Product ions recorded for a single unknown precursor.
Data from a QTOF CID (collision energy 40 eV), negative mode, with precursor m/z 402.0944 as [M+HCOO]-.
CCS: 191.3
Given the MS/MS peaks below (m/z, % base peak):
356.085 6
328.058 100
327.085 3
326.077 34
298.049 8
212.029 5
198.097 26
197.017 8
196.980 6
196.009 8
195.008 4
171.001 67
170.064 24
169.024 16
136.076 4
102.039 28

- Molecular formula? C17H21ClFNO2S
- Proposed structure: CCSC1(CNC(=O)C2CCOC2c2ccc(Cl)c(F)c2)CC1
- What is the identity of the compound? rac-(2R,3R)-2-(4-chloro-3-fluorophenyl)-N-{[1-(ethylsulfanyl)cyclopropyl]methyl}oxolane-3-carboxamide
